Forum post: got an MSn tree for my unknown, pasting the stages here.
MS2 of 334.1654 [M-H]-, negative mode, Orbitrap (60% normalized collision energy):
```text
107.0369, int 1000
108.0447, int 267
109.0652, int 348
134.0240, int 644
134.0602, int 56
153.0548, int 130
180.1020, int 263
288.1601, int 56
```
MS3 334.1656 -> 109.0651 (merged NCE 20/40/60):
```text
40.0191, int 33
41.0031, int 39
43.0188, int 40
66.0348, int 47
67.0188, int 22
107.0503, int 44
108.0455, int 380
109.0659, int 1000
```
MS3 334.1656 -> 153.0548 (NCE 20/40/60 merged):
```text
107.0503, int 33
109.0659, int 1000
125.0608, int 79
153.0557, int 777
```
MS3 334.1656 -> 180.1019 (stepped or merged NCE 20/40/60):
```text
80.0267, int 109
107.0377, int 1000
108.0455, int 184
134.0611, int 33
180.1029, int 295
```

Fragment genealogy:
C18H24NO5- -(C11H15NO4)-> C7H9O-
C18H24NO5- -(C10H15NO2)-> C8H9O3-
C18H24NO5- -(C8H10O3)-> C10H14NO2-
{"formula": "C18H25NO5", "smiles": "CCOCCOc1cccc(NC(=O)C2CCCCC2C(=O)O)c1"}
